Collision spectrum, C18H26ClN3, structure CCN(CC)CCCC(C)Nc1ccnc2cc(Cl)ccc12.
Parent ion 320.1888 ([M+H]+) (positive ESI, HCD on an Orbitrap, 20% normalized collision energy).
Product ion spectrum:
peakList = [(142.159, 31), (164.026, 3), (247.099, 100), (320.189, 71)]
